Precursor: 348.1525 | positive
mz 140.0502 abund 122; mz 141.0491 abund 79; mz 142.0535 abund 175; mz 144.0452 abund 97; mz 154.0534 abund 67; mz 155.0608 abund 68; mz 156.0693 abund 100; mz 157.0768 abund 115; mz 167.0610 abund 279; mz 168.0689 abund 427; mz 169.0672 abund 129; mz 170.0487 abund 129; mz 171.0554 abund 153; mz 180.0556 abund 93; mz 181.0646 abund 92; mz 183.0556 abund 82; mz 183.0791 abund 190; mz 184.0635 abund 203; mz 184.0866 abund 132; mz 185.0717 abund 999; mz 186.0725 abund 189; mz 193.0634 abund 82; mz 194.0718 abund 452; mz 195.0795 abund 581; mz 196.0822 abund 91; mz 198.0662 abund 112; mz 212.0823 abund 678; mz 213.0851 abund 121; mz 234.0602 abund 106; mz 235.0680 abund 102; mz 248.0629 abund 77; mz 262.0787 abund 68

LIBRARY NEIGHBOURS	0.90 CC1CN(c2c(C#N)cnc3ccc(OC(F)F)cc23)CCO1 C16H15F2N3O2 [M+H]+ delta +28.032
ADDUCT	[M+H]+
CANDIDATE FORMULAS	C18H19F2N3O2 (+2.0 ppm), C10H24ClF2N7S (-5.3 ppm), C11H24F3N5S2 (+7.8 ppm); 62 CHNOPSFCl formulas within 10 ppm
FORMULA	C18H19F2N3O2
FRAGMENTS	212.0823 C12H10N3O+; 194.0718 C12H8N3+; 171.0554 C10H7N2O+
SMILES	CC(C)C1CN(c2c(C#N)cnc3ccc(OC(F)F)cc23)CCO1
INSTRUMENT	Bruker timsTOF Pro 2
COLLISION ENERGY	60 eV
CCS	179.3
